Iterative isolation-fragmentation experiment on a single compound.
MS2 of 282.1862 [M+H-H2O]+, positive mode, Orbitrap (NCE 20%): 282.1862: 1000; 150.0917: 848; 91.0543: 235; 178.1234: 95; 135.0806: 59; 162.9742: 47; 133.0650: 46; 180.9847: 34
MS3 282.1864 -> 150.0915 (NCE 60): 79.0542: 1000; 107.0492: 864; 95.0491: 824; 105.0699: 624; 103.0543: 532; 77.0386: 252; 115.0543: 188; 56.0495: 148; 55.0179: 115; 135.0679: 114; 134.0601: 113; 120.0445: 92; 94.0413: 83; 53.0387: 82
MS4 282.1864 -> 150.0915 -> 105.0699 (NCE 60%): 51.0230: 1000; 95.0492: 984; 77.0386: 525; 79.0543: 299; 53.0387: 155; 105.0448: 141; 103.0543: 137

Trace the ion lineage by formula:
C19H24NO+ -(C10H12)-> C9H12NO+ -(CH3NO)-> C8H9+
FORMULA: C19H25NO2
CLASS: Benzenoids > Benzene and substituted derivatives > Phenylpropanes
SMILES: CC(CCc1ccccc1)NC(C)C(O)c1ccc(O)cc1
NAME: Lopac-N-153
